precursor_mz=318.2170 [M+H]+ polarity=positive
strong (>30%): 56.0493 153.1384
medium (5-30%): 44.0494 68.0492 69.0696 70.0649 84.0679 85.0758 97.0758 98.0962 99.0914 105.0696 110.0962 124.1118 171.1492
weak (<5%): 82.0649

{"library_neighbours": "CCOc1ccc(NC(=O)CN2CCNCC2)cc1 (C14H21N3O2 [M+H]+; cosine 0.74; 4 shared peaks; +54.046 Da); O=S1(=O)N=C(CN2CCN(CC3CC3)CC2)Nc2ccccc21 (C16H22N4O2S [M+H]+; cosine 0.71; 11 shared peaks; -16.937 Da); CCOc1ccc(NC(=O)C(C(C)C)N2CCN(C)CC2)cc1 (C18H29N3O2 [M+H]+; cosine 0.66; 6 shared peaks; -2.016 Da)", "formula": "C18H27N3O2", "fragments": "153.1384 C9H17N2+, 124.1118 C8H14N+, 99.0914 C5H11N2+, 98.0962 C6H12N+, 97.0758 C5H9N2+, 84.0679 C4H8N2+, 70.0649 C4H8N+, 56.0493 C3H6N+", "smiles": "O=C(NCCc1ccccc1)N1CCN(CC(O)C2CC2)CC1", "instrument": "Orbitrap ID-X", "collision_energy": "NCE 60"}
